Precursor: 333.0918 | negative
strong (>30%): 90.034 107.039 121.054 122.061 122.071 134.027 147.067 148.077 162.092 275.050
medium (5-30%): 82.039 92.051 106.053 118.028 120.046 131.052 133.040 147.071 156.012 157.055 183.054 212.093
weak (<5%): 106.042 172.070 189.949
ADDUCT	[M-H]-
FORMULA	C16H18N2O4S
FRAGMENTS	148.077 C9H10NO-; 122.061 C7H8NO-; 121.054 C7H7NO-; 107.039 C6H5NO-; 90.034 C6H4N-
SMILES	Oc1cc(NS(=O)(=O)c2ccc(NC(=O)CC)cc2)ccc1C
INSTRUMENT	Bruker timsTOF Pro 2
COLLISION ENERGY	60 eV
CCS	180.8
